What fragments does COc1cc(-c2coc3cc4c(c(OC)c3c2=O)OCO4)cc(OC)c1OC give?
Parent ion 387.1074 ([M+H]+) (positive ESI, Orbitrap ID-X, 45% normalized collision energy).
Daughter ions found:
387.108 : 0.20 [C20H19O8+]
372.085 : 0.15 [C19H16O8+]
357.061 : 1.00 [C18H13O8+]
329.066 : 0.30 [C17H13O7+]
326.079 : 0.36 [C18H14O6+]
311.055 : 0.18 [C17H11O6+]
195.029 : 0.26
181.013 : 0.20
